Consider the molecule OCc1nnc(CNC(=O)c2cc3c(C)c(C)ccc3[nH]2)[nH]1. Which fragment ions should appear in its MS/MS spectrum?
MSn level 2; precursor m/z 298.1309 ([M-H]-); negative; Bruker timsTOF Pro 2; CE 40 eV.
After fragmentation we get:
199.0881 <67> C12H11N2O-
187.0881 <99> C11H11N2O-
172.0758 <2> C11H10NO-
169.0769 <39> C11H9N2-
144.0816 <100> C10H10N-
143.0730 <3> C10H9N-
127.0618 <14> C4H7N4O-
98.0356 <4> C3H4N3O-
97.0517 <5> C3H5N4-
